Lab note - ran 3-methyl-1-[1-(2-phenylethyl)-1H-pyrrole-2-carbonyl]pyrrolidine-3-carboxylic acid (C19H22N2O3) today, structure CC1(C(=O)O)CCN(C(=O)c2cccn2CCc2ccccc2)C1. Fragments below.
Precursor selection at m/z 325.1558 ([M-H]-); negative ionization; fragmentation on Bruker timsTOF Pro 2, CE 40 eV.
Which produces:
m/z | intensité
91.0298 | 6
109.0404 | 100
177.1032 | 34
CCS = 179.1
